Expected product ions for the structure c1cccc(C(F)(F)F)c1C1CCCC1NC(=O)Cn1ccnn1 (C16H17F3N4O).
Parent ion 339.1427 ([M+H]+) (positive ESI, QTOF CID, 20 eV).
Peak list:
mz,intensity,formula
190.1035,28,
227.1181,9,
242.1156,3,C13H15F3N+
243.1287,6,
251.1183,31,
270.1107,5,C14H15F3NO+
271.1229,6,
299.1305,3,C16H16FN4O+
339.1436,100,C16H18F3N4O+
CCS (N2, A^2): 177.1
